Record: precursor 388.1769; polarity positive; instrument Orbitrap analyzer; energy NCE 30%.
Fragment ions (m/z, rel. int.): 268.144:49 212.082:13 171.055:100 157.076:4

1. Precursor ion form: [M+H]+
2. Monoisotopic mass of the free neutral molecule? 387.1695
3. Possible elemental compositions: C22H21N5O2 (+0.3 ppm), C19H22FN5O3 (-2.7 ppm), C17H21F4N5O (+3.6 ppm); 42 CHNOPSFCl formulas within 5 ppm
4. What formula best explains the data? C22H21N5O2
5. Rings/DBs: 15
6. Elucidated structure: N#Cc1ccnc(OCC2CCCN(C(=O)c3cccc(-n4cccn4)c3)C2)c1
